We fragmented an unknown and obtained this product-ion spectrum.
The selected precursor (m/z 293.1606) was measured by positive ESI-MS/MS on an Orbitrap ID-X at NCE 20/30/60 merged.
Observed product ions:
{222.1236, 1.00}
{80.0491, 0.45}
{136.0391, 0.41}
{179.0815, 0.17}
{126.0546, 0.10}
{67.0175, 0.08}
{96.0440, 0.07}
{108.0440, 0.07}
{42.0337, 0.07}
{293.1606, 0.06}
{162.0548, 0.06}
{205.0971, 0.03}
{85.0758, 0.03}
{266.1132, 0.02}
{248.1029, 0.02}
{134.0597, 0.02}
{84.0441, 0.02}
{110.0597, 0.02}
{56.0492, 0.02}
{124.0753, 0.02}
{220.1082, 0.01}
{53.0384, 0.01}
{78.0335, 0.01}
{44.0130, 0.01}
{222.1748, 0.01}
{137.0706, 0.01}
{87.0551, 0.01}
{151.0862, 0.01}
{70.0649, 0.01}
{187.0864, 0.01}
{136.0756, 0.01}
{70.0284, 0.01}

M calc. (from [M+H]+): 293.1606 - 1.0073 = 292.1533 Da
Candidates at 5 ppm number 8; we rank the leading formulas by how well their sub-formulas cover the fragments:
C14H20N4O3 -0.7 ppm, 99%
C8H21N8O2P +2.8 ppm, 80%
C11H21FN4O4 -4.7 ppm, 33%
C14H20N4O3 (-0.7 ppm, RDBE 7) gives the best fit to the product ions.
Main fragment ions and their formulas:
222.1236 C11H16N3O2+, loss of C3H5NO
179.0815 C9H11N2O2+, loss of C5H10N2O
136.0391 C7H6NO2+, loss of C7H15N3O
126.0546 C6H8NO2+, loss of C8H13N3O
80.0491 C5H6N+, loss of C9H15N3O3
Possible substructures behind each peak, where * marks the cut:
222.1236 *N1CCN(C(=O)c2ccn(C)c(=O)c2)CC1
136.0391 *C(=O)c1ccn(C)c(=O)c1
The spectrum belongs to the C14H20N4O3 compound CCNC(=O)N1CCN(C(=O)c2ccn(C)c(=O)c2)CC1.
